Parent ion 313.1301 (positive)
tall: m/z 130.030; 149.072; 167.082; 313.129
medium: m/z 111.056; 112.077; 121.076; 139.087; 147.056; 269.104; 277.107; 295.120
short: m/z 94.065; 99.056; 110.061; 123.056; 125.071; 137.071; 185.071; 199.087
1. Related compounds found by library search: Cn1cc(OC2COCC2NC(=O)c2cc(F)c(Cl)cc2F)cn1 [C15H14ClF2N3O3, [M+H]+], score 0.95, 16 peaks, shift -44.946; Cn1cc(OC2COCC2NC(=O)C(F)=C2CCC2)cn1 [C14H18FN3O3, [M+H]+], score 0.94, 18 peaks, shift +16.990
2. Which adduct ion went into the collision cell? [M+H]+
3. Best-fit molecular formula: C16H16N4O3
4. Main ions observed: 167.082 C8H11N2O2+, 149.072 C8H9N2O+, 130.030 C8H4NO+
5. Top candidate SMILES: C(#N)c1ccc(C(=O)NC2COCC2Oc2cnn(C)c2)cc1
6. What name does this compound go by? 4-cyano-N-[(3S,4S)-4-[(1-methyl-1H-pyrazol-4-yl)oxy]oxolan-3-yl]benzamide
7. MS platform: Bruker timsTOF Pro 2
8. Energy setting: 20 eV
9. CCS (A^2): 180.8
